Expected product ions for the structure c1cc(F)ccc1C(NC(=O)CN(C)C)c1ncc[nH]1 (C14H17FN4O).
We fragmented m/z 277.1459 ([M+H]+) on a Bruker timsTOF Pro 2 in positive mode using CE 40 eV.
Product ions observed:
103.0874	43
121.0454	35
128.0499	28
134.0412	21
148.0562	286
155.0614	20
174.0596	159
175.0672	999
CCS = 164.4
